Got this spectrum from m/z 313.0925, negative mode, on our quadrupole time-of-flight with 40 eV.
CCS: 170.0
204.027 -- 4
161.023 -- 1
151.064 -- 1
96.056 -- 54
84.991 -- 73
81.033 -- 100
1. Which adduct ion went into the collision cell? [M-H]-
2. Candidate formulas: C10H23ClN4OS2 (-1.3 ppm), C13H13F3N4O2 (+2.3 ppm), C15H20ClFN2S (-7.0 ppm), C12H23FO4S2 (-7.7 ppm); 52 CHNOPSFCl formulas within 10 ppm
3. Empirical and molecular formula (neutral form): C13H13F3N4O2
4. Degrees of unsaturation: 8
5. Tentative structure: c1cc(C(=O)NCCc2nncn2C)ccc1OC(F)(F)F
